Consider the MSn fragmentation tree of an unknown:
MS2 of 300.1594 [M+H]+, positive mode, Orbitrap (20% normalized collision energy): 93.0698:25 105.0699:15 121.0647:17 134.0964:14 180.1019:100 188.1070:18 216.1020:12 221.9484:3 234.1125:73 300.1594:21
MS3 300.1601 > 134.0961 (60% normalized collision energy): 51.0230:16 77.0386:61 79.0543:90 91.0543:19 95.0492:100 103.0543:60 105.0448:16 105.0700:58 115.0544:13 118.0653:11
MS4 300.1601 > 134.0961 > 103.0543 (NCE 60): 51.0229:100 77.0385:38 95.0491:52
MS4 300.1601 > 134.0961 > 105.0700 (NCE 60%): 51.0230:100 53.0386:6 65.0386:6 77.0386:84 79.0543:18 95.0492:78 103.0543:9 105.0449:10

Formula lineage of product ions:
C18H22NO3+ -(C9H10O3)-> C9H12N+ -(CH5N)-> C8H7+
C18H22NO3+ -(C9H10O3)-> C9H12N+ -(CH3N)-> C8H9+
Provide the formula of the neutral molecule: C18H21NO3. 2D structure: O=C(O)CN(CCc1ccccc1)C(=O)C1CC2C=CC1C2.
